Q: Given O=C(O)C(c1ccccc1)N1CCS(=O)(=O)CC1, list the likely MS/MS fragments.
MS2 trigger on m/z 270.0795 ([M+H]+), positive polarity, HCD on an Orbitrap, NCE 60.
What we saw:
mz,intensity,formula
79.054,100,C6H7+
95.049,9,
105.070,2,
107.049,26,C7H7O+
135.044,4,C8H7O2+
136.043,2,C4H10NO2S+
